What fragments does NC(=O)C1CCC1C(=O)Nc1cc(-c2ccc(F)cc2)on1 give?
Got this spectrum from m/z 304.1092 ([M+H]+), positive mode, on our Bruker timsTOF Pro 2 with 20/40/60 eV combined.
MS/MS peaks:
masses: [70.0657, 81.0340, 95.0297, 97.0458, 98.0608, 109.0457, 123.0249, 124.0565, 126.0559, 134.0409, 136.0565, 150.0592, 152.0515, 162.0362, 164.0514, 179.0622, 205.0420, 259.0877, 287.0827, 304.1094]
heights: [35, 62, 128, 36, 644, 181, 325, 126, 186, 116, 111, 31, 38, 32, 38, 1000, 50, 298, 738, 116]
ann: ["C4H8N+", "C5H5O+", "C6H4F+", "C6H6F+", "C5H8NO+", "C7H6F+", null, null, null, "C8H5FN+", "C8H7FN+", "C8H7FN2+", null, "C9H5FNO+", "C9H7FNO+", "C9H8FN2O+", "C10H6FN2O2+", "C14H12FN2O2+", "C15H12FN2O3+", "C15H15FN3O3+"]
Collision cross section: 168.5
